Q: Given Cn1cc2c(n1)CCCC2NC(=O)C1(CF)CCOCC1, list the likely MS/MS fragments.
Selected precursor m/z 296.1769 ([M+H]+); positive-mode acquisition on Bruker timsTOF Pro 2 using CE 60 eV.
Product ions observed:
77.039 24
93.058 20 C6H7N+
94.066 50 C6H8N+
95.063 30
108.081 20 C7H10N+
119.061 22
120.069 24 C7H8N2+
135.092 100 C8H11N2+
